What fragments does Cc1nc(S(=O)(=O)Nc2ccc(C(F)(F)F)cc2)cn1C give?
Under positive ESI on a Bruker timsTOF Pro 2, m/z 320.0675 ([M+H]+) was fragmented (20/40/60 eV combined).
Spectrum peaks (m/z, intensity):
74.0059 3
95.0606 15 C5H7N2+
97.0763 5 C5H9N2+
111.0515 4
115.0328 3 C4H7N2S+
142.0468 6 C7H6F2N+
159.0231 100 C5H7N2O2S+
161.0197 6
161.0452 8
300.0619 9 C12H12F2N3O2S+
320.0682 37 C12H13F3N3O2S+
CCS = 168.8
